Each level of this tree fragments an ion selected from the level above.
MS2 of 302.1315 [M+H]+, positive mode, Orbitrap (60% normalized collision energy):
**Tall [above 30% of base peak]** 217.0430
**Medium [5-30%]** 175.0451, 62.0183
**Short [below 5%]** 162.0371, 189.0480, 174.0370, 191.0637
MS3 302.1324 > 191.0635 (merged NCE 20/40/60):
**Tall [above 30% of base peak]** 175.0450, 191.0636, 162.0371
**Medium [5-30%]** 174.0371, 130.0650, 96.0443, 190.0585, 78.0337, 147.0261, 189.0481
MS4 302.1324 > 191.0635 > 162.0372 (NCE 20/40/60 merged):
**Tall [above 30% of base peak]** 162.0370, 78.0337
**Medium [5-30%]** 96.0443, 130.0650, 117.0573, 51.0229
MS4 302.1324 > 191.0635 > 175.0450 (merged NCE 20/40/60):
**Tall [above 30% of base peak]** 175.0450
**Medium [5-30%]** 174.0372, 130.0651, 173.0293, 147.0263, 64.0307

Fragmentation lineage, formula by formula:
C16H20N3OS+ -(C6H9NO)-> C10H11N2S+ -(CH3N)-> C9H8NS+
C16H20N3OS+ -(C6H9NO)-> C10H11N2S+ -(H2N)-> C10H9NS+
Formula: C16H19N3OS
Smiles: O=C(NCc1ccnc(-c2ccsc2)c1)NC1CCCC1
